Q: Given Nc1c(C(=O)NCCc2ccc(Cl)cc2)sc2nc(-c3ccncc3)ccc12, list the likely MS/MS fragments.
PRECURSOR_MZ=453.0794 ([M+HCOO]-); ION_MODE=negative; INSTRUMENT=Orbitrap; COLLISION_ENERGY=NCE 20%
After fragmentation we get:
> 30 %: 226.0436 407.0731 [C21H16ClN4OS-]
5–30 %: 269.0492
